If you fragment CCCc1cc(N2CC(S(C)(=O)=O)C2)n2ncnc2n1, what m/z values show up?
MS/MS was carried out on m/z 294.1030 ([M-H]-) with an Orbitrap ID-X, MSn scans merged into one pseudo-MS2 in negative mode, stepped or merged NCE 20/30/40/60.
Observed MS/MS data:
strong (>30%): 63.9622 [O2S-] 78.9857 [CH3O2S-] 214.1097 [C11H12N5-] 294.1030 [C12H16N5O2S-]
medium (5-30%): 105.0013 [C3H5O2S-] 161.0832 [C8H9N4-] 187.0988 [C10H11N4-] 188.0940 [C9H10N5-]
weak (<5%): 66.0097 83.0363 159.0675 [C8H7N4-]
